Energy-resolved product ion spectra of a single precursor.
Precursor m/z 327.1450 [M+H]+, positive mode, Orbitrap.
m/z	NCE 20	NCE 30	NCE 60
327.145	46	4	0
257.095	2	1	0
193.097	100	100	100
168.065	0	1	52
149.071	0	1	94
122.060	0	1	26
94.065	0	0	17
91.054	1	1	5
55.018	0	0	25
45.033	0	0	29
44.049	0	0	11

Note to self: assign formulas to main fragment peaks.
193.097 C10H13N2O2+; 149.071 C8H9N2O+; 122.060 C7H8NO+; 94.065 C6H8N+; 55.018 C3H3O+; 44.049 C2H6N+
Identify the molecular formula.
C17H18N4O3
Deduced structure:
c12onc(C(=O)NCCn3cc(-c4ccoc4)cn3)c1CCCC2
